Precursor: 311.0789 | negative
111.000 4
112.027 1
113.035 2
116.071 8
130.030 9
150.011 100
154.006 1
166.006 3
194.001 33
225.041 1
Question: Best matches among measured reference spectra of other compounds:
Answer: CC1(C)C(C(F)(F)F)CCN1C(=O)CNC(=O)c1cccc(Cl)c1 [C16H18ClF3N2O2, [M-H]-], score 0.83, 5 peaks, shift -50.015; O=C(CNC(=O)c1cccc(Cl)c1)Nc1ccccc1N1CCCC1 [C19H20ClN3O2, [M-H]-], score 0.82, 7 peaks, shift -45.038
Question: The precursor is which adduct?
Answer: [M-H]-
Question: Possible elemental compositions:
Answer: C8H18ClN6O3P (-1.5 ppm), C12H13FN4O5 (-2.6 ppm), C14H17ClN2O4 (-4.8 ppm); 55 CHNOPSFCl formulas within 10 ppm
Question: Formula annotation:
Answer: C14H17ClN2O4
Question: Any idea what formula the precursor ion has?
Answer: C14H16ClN2O4-
Question: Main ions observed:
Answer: 194.001 C9H5ClNO2-; 150.011 C8H5ClN-; 130.030 C8H4NO-; 116.071 C5H10NO2-; 111.000 C6H4Cl-
Question: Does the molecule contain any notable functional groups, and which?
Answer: carboxylic acid, amide, benzene ring, aryl chloride
Question: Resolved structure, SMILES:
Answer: CC(C)N(CC(=O)O)C(=O)CNC(=O)c1cccc(Cl)c1
Question: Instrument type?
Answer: Bruker timsTOF Pro 2
Question: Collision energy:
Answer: 40 eV
Question: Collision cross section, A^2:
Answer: 183.3
